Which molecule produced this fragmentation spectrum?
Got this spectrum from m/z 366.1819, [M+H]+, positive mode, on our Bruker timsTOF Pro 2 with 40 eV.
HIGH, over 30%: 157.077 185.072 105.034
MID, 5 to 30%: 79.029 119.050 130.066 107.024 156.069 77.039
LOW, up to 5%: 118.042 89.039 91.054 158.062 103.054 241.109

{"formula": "C21H23N3O3", "smiles": "CCOc1ccc(OCC)c(NC(=O)c2ccc(Cn3cccn3)cc2)c1"}
